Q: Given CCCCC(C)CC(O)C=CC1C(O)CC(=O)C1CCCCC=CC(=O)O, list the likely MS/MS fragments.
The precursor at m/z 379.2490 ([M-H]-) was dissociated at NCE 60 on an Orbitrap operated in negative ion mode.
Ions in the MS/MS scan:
57.034 8 C3H5O-
106.042 100 C7H6O-
107.049 12 C7H7O-
109.065 21 C7H9O-
119.049 13 C8H7O-
121.065 18 C8H9O-
131.049 19 C9H7O-
135.081 9 C9H11O-
145.065 16 C10H9O-
159.081 10 C11H11O-
161.096 7 C11H13O-
189.127 25 C13H17O-
213.127 12 C15H17O-
